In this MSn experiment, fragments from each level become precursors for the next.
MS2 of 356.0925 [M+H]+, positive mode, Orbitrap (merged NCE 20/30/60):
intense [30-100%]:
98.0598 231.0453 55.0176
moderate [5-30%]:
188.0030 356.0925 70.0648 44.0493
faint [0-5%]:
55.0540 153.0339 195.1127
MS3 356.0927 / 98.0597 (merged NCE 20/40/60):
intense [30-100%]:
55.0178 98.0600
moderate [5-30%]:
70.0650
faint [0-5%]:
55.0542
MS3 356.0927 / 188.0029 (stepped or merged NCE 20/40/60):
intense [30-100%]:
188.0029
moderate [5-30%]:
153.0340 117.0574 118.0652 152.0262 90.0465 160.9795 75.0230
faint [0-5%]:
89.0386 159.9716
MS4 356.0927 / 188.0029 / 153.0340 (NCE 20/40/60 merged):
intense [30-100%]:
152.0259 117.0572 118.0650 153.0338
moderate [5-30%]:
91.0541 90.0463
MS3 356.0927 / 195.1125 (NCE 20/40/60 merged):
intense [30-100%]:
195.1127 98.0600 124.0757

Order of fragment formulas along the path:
C16H20Cl2N3O2+, minus C11H12Cl2N2O gives C5H8NO+
C16H20Cl2N3O2+, minus C8H12N2O2 gives C8H8Cl2N+, minus Cl gives C8H8ClN+
C16H20Cl2N3O2+, minus C6H5Cl2N gives C10H15N2O2+
1. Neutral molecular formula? C16H19Cl2N3O2
2. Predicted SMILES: O=C1CCCC(C(=O)N2CCN(c3c(Cl)cccc3Cl)CC2)N1
